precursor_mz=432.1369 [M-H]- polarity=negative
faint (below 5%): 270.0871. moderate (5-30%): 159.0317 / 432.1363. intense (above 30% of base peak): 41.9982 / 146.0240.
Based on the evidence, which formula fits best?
C24H23N3O3S
Annotate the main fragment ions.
159.0317 C9H5NO2-, 146.0240 C8H4NO2-, 41.9982 CNO-
m/z 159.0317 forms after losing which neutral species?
C15H17N2OS
Are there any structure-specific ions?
41.9982 = cyanate
Give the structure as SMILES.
Cc1ccc(-c2nc(NC(=O)C(C(C)C)N3C(=O)c4ccccc4C3=O)sc2C)cc1
Putative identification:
2-(1,3-dioxo-1,3-dihydro-2H-isoindol-2-yl)-3-methyl-N-[5-methyl-4-(4-methylphenyl)-1,3-thiazol-2-yl]butanamide
Which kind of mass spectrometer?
Orbitrap ID-X, MSn scans merged into one pseudo-MS2
CE:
merged NCE 20/40/45/60
